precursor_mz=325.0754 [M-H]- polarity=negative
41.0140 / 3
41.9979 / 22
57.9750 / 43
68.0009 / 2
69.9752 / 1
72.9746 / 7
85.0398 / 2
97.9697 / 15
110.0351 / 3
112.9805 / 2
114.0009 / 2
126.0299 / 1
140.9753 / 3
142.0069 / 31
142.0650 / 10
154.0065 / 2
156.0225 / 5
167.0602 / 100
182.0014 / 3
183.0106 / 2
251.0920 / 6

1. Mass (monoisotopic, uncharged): 326.0837
2. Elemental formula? C16H14N4O2S
3. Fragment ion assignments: 182.0014 C6H4N3O2S-; 156.0225 C5H6N3OS-; 142.0069 C4H4N3OS-; 72.9746 C2HOS-; 57.9750 CNS-; 41.9979 CNO-
4. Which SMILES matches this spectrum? Cc1n[nH]c(SCC(=O)Nc2ccc3ccccc3c2)nc1=O
5. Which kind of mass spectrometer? Orbitrap ID-X
6. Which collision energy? NCE 60%
